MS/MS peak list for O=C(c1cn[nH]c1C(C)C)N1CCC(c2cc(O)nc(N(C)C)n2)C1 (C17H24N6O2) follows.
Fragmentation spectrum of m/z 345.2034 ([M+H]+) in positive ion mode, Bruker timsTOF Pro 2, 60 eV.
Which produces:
above 30% of base peak: 110.0616, 137.0718 [C7H9N2O+], 180.1138 [C9H14N3O+] | 5-30%: 81.0458 [C4H5N2+], 92.0510 [C6H6N+], 109.0408 [C5H5N2O+], 109.0769 [C6H9N2+], 119.0611 [C7H7N2+], 121.0407 [C6H5N2O+], 122.0498 [C6H6N2O+], 178.0984 [C9H12N3O+]
CCS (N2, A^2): 181.6
